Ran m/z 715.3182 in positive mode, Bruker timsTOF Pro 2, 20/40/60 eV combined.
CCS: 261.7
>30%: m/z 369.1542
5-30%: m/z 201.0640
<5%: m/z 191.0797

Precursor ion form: [2M+Na]+. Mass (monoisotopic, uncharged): 346.1641. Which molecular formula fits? C17H22N4O4. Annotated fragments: 201.0640 C9H10N2NaO2+. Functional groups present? amide; lactam. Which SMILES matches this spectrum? CNC(=O)C1CC(=O)N(C2CN(C(=O)c3nc(C4CC4)oc3C)C2)C1.
